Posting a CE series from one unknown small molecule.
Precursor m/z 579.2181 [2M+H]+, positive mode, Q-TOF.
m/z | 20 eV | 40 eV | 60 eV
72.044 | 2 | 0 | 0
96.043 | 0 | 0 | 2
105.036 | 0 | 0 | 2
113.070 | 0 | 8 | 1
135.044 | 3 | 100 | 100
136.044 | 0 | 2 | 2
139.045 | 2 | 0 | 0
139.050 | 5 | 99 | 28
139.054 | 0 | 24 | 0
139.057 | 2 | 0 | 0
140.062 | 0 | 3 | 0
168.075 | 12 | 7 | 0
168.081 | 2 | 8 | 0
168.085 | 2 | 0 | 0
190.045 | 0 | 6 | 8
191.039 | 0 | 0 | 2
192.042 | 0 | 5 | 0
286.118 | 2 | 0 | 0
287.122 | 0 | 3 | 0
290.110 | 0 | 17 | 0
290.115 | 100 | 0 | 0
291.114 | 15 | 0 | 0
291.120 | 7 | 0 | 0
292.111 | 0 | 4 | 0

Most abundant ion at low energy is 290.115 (C14H16N3O4+); at high energy it is 135.044 (C8H7O2+).
fragments: 290.115 C14H16N3O4+, 168.075 C7H10N3O2+, 139.050 C6H7N2O2+, 135.044 C8H7O2+
formula: C14H15N3O4
name: 1-[(1,3-dioxaindan-5-yl)methyl]-3-[(3-methyl-1,2-oxazol-5-yl)methyl]urea
smiles: Cc1cc(CNC(=O)NCc2ccc3c(c2)OCO3)on1
